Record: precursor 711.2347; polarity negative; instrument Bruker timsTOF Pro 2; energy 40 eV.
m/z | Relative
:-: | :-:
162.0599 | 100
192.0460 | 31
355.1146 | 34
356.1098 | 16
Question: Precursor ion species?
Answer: [2M-H]-
Question: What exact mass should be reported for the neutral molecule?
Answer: 356.1206
Question: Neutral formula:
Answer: C16H21FN2O4S
Question: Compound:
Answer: 5-fluoro-2-[(3-methylpiperidin-1-yl)sulfonyl]-1,2,3,4-tetrahydroisoquinoline-8-carboxylic acid
Question: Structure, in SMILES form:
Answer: CC1CCCN(S(=O)(=O)N2CCc3c(F)ccc(C(=O)O)c3C2)C1
